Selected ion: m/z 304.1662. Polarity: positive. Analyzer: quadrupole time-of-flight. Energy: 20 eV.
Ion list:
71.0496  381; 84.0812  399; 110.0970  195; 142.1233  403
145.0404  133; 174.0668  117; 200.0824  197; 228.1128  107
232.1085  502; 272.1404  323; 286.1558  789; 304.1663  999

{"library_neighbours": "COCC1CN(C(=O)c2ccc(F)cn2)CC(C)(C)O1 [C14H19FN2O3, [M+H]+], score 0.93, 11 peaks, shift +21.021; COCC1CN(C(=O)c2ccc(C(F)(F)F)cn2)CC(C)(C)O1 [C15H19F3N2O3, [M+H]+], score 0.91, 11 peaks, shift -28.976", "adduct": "[M+H]+", "neutral_mass": "303.1583", "formula": "C16H21N3O3", "fragments": "286.1558 C16H20N3O2+; 232.1085 C12H14N3O2+; 142.1233 C8H16NO+", "groups": "amide, methoxy, nitrile, pyridine, morpholine", "smiles": "Cc1nc(C(=O)N2CC(COC)OC(C)(C)C2)ccc1C#N"}
